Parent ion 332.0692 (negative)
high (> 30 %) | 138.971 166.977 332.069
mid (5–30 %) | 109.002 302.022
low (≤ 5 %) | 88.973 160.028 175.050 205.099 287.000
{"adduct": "[M-H]-", "formula": "C13H14F3N3O2S", "fragments": "302.022 C11H7F3N3O2S-", "smiles": "n1nc(NC(C)c2ccc(OC)c(OC)c2)sc1C(F)(F)F", "instrument": "Bruker timsTOF Pro 2", "collision_energy": "stepped 20/40/60 eV", "ccs": "174.8"}
